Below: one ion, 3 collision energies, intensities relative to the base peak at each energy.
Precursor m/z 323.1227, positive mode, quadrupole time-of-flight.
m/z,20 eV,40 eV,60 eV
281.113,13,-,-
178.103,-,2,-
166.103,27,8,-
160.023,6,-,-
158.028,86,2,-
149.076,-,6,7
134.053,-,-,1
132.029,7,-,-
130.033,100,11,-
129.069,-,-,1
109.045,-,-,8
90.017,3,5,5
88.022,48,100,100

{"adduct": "[M+H]+", "fragments": "281.113 C14H18FN2OS+; 166.103 C10H13FN+; 158.028 C6H8NO2S+; 88.022 C3H6NS+", "formula": "C16H19FN2O2S", "smiles": "CC(=O)N1CSCC1C(=O)N1CCc2cc(F)ccc2C1C"}
